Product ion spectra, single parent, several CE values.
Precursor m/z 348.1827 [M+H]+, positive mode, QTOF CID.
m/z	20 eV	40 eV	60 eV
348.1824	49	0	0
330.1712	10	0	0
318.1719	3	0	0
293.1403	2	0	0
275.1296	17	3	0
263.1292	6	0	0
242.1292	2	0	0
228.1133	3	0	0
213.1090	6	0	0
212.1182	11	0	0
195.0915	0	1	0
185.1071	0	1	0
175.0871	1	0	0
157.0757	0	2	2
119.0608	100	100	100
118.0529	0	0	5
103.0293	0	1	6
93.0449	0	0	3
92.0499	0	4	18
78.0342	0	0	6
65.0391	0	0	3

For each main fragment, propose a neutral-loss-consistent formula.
275.1296 C17H15N4+; 212.1182 C13H14N3+; 119.0608 C7H7N2+; 92.0499 C6H6N+
Which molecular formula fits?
C20H21N5O
Output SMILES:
O1CCC(NCc2cc(C#N)n(C)c2)C1c1nccn1-c1ccccc1
